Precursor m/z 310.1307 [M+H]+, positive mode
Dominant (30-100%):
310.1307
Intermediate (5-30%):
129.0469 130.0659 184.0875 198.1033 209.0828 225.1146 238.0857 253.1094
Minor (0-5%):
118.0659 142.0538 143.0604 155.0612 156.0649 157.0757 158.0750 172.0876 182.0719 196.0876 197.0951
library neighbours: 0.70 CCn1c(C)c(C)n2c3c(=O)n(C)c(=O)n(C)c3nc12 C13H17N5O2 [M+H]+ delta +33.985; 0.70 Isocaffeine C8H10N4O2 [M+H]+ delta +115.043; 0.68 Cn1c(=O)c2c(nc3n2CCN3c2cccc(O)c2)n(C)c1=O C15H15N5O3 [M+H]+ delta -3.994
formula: C16H15N5O2
smiles: Cc1cn2c3c(=O)n(C)c(=O)n(C)c3nc2n1-c1ccccc1
instrument: Bruker timsTOF Pro 2
collision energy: 20/40/60 eV combined
ccs: 171.5
